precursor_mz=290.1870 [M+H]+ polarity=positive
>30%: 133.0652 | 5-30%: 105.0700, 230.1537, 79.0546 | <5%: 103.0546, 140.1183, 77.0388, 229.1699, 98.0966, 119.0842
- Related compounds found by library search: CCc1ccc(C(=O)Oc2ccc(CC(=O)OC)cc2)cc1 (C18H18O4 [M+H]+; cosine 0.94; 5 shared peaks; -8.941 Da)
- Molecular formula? C16H23N3O2
- Assigned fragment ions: 230.1537 C15H20NO+, 133.0652 C9H9O+, 105.0700 C8H9+
- Substructure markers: 77.0388 = phenyl
- Canonical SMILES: CCc1ccc(C(=O)N2CCCCC2CNC(N)=O)cc1
- Which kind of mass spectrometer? Bruker timsTOF Pro 2
- CE: 40 eV
- CCS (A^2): 170.8
